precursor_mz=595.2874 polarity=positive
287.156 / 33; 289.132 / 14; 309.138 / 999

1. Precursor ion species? [2M+Na]+
2. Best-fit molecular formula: C17H19FN2O
3. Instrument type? Bruker timsTOF Pro 2
4. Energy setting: 20/40/60 eV combined
5. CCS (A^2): 232.1
